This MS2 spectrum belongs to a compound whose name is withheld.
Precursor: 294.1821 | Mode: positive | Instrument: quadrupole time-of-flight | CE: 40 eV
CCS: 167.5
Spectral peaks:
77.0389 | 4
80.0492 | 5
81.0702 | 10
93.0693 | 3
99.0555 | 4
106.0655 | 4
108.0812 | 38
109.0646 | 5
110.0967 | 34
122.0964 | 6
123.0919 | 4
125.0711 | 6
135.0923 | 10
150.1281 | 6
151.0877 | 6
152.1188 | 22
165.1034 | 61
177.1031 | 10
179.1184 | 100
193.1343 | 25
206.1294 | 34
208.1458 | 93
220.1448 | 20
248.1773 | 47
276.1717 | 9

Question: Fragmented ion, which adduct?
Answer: [M+H]+
Question: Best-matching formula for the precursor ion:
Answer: C15H24N3O3+
Question: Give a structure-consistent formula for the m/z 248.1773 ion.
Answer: C14H22N3O+
Question: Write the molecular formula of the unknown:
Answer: C15H23N3O3
Question: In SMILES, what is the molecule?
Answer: CCc1nnc(C23CCCC2CN(C(=O)C(C)(C)O)C3)o1
